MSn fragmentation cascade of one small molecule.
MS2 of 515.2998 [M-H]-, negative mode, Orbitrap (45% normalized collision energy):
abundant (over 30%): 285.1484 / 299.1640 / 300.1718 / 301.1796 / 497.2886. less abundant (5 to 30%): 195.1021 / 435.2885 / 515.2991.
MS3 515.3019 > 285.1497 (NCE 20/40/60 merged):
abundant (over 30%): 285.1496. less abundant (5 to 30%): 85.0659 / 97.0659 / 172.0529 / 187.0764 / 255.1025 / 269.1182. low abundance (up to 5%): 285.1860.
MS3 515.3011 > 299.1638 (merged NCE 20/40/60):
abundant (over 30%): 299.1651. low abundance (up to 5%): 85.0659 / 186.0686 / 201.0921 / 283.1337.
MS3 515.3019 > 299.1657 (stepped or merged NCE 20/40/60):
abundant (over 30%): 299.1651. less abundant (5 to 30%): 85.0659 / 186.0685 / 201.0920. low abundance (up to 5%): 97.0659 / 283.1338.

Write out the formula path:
C30H43O7- -(C12H22O4)-> C18H21O3-
C30H43O7- -(C11H20O4)-> C19H23O3-
C30H43O7- -(C11H20O4)-> C19H23O3-
{"formula": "C30H44O7", "np_class": "Terpenoids / Triterpenoids / Lanostane, Tirucallane and Euphane triterpenoids", "name": "Ganoderic acid A", "smiles": "CC(CC(=O)CC(C)C1CC(O)C2(C)C3=C(C(=O)CC12C)C1(C)CCC(=O)C(C)(C)C1CC3O)C(=O)O"}
